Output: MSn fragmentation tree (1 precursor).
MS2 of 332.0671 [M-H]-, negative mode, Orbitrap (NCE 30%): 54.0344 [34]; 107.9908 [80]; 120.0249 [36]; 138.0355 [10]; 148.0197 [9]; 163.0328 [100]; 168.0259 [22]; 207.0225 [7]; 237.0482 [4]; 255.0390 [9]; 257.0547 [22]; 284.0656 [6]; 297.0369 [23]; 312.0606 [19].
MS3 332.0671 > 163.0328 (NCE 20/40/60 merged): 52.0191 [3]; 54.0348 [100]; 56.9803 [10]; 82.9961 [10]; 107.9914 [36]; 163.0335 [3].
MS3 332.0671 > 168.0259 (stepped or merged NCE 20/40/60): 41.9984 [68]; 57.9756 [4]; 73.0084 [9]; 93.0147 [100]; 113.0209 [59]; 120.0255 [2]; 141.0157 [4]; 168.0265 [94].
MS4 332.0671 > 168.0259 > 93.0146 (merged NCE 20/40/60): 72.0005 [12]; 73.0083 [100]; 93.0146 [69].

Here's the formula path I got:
C16H12F2N3OS- -(C8H5F2NO)-> C8H7N2S-
1. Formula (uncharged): C16H13F2N3OS
2. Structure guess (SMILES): Cn1nc(-c2cccs2)cc1C(=O)NCc1ccc(F)cc1F
